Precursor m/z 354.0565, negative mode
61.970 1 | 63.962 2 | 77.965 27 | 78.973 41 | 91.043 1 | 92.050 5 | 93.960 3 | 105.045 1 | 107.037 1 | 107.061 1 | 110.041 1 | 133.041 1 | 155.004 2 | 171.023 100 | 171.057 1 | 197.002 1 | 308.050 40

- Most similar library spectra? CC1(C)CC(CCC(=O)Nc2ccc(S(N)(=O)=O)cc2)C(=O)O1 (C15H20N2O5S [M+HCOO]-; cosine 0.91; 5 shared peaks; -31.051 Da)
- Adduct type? [M+HCOO]-
- Formula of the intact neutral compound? C13H12FN3O3S
- Identify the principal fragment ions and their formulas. 308.050 C13H11FN3O3S-, 171.023 C6H7N2O2S-, 92.050 C6H6N-, 78.973 HNO2S-, 77.965 NO2S-
- Likely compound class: Benzenesulfonamides
- Assigned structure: NS(=O)(=O)c1ccc(NC(=O)Nc2ccc(F)cc2)cc1
- Instrument: Orbitrap ID-X
- CE: merged NCE 15/20/60
